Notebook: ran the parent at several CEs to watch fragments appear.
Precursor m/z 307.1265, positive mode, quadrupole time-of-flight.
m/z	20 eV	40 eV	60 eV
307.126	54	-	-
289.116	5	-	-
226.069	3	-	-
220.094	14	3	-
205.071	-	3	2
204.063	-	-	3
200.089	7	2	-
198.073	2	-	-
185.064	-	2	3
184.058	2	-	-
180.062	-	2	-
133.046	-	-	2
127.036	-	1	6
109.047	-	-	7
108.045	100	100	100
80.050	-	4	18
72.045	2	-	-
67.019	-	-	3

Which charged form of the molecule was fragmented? [M+H]+. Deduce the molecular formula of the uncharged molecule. C16H16F2N2O2. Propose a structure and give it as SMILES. Cc1[nH]ccc1C(=O)N1CCOC(c2ccc(F)cc2F)C1.
